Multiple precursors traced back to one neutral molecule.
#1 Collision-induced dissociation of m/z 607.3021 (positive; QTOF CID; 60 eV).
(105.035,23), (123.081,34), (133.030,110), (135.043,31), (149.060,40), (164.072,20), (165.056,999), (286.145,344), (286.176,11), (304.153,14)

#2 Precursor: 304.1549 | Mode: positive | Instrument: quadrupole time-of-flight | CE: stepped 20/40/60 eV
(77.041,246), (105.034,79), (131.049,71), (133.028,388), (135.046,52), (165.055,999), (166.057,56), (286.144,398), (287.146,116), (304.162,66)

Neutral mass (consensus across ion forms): 303.1474 from 607.3021 as [2M+H]+; 303.1476 from 304.1549 as [M+H]+
1. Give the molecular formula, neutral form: C17H21NO4
2. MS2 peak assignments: from the [2M+H]+ precursor, 286.145 C17H20NO3+, 165.056 C9H9O3+, 149.060 C9H9O2+, 133.030 C8H5O2+, 123.081 C8H11O+
3. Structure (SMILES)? COc1ccc(CNC(=O)C2C3CCCCC32)cc1C(=O)O
